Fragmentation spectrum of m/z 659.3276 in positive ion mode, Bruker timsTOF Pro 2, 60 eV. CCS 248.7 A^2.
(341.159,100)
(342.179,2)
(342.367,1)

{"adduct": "[2M+Na]+", "formula": "C16H22N4O3"}
